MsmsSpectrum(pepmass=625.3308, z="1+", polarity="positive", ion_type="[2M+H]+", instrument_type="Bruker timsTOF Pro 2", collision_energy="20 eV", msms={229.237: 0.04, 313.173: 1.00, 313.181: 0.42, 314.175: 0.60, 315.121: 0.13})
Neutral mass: 312.1620. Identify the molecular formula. C14H24N4O2S. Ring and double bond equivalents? 5.
